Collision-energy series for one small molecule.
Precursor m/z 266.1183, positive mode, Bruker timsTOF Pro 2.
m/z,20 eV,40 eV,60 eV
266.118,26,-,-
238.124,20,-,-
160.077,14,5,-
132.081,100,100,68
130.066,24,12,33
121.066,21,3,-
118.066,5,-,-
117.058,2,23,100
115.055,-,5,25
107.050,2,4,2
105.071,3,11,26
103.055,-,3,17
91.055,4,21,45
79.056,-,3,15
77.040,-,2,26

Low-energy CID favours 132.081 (C9H10N+), whereas high-energy CID favours 117.058 (C8H7N+).
1. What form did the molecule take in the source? [M+H-CH3OH]+
2. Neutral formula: C18H19NO3
3. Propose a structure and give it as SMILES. COCc1ccccc1OCC(=O)N1CCc2ccccc21
4. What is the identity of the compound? 1-(2,3-dihydro-1H-indol-1-yl)-2-[2-(methoxymethyl)phenoxy]ethan-1-one
